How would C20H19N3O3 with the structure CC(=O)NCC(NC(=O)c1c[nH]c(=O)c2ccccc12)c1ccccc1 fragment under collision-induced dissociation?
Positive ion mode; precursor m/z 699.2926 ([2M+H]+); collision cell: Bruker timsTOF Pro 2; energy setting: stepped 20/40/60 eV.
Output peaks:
120.081;31  161.108;18  162.092;64  172.040;20  179.119;70  350.151;100
